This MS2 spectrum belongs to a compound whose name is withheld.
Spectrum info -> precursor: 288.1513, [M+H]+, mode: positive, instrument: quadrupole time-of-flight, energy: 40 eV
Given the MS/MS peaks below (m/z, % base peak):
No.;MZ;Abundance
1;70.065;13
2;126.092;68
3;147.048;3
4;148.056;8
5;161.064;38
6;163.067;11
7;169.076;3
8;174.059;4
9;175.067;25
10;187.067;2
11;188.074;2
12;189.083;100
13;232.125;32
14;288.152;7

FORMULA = C16H18FN3O
SMILES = CCC(=O)N1CCN(c2ccnc3cc(F)ccc23)CC1
